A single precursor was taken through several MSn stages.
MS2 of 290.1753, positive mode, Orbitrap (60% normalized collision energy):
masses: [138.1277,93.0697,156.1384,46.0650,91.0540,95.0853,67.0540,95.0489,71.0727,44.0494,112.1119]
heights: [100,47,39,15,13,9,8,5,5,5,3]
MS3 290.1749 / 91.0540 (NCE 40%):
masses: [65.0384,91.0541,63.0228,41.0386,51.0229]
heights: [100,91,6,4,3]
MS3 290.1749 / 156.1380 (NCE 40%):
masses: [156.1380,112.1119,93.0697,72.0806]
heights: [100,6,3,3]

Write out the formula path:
C17H24NO3+, minus C10H17NO3 gives C7H7+
C17H24NO3+, minus C8H6O2 gives C9H18NO+
Adduct	[M]+
Formula	C17H24NO3+
Class	Alkaloids and derivatives > Tropane alkaloids
Smiles	C[N+]1(C)C2CCC1CC(OC(=O)C(O)c1ccccc1)C2
Name	Methylhomatropine
